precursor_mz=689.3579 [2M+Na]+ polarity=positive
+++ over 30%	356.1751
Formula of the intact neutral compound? C18H24FN3O2
Instrument: Bruker timsTOF Pro 2
Energy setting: 20/40/60 eV combined
Collision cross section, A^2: 258.2
